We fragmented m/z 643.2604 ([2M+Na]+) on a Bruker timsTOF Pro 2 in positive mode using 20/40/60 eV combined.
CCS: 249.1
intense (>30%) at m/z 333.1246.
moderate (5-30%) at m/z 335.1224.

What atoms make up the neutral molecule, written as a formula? C15H22N2O3S
Index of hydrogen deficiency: 6
